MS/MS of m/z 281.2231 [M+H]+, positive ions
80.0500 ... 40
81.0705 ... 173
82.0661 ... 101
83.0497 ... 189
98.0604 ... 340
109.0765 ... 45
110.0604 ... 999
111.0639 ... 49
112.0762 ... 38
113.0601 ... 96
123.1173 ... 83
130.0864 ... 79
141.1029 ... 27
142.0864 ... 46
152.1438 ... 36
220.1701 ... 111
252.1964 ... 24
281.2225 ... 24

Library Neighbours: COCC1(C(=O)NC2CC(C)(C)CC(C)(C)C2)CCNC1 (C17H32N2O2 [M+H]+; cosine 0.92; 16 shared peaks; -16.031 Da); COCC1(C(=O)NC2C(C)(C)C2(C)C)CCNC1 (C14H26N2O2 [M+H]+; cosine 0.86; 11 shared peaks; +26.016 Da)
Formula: C16H28N2O2
Fragments: 110.0604 C6H8NO+; 98.0604 C5H8NO+; 83.0497 C5H7O+
Smiles: COCC1(C(=O)NC2CCC3CCCC3C2)CCNC1
Instrument: Bruker timsTOF Pro 2
Collision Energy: 40 eV
Ccs: 176.1
